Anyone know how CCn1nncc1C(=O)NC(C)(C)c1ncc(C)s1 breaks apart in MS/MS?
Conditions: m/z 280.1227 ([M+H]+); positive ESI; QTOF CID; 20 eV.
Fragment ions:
|mass|rel. int.|
|---|---|
|98.0720|3|
|100.0221|3|
|113.0465|2|
|140.0535|100|
|141.0775|19|
|181.1088|11|
|280.1235|26|
